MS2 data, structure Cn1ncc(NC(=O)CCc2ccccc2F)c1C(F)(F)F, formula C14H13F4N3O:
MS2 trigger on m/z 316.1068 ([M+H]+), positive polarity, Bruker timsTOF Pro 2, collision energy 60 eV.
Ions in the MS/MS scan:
77.039	393
83.030	133
92.031	38
96.056	24
97.045	29
99.036	41
102.047	31
103.024	99
103.055	999
109.045	864
110.022	37
112.037	65
121.046	22
123.061	339
146.053	373
